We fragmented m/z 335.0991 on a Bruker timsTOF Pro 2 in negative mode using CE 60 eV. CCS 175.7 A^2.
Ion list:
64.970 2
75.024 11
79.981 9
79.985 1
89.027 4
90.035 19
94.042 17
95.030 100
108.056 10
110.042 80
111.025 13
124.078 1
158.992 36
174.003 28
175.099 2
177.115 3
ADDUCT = [M-H]-
NEUTRAL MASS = 336.1056
FORMULA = C15H17FN4O2S
NAME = 3-fluoro-N-[1-(pyrazin-2-yl)piperidin-3-yl]benzene-1-sulfonamide
SMILES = O=S(=O)(NC1CCCN(c2cnccn2)C1)c1cccc(F)c1
